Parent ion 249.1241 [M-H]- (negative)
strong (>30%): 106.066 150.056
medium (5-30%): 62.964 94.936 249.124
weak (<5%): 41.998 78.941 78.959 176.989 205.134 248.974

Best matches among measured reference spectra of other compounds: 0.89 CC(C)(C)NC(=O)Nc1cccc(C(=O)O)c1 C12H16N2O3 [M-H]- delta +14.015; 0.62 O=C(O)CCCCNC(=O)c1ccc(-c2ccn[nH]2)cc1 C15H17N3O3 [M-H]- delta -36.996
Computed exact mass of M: 250.1317
Formula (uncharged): C13H18N2O3
Label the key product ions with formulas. 150.056 C8H8NO2-, 106.066 C7H8N-
Which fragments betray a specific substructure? 41.998 = cyanate
Title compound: 3-[(tert-butylcarbamoyl)amino]-4-methylbenzoic acid
SMILES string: Cc1ccc(C(=O)O)cc1NC(=O)NC(C)(C)C
MS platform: Orbitrap ID-X, MSn scans merged into one pseudo-MS2
Which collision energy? stepped or merged NCE 20/30/40/60
